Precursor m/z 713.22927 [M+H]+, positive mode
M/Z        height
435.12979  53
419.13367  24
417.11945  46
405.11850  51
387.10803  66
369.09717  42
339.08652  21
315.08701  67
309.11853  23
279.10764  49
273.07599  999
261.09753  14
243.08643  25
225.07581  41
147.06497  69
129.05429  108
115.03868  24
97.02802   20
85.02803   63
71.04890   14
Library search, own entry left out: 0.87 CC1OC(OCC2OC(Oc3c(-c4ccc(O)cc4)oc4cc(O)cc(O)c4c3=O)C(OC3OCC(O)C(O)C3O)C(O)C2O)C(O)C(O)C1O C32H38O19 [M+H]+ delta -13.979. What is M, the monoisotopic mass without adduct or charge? 712.2215. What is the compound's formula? C32H40O18. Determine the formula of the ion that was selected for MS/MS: C32H41O18+. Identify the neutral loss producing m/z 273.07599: C17H28O13. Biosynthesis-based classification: Shikimates and Phenylpropanoids; Flavonoids; Flavanones. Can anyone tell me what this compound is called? Theaflavanoside II. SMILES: CC1OC(OC2C(Oc3cc(O)c4c(c3)OC(c3ccc(O)cc3)CC4=O)OC(COC3OCC(O)C(O)C3O)C(O)C2O)C(O)C(O)C1O. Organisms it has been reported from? Camellia sinensis. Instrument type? Orbitrap ID-X. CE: 15% (normalized).
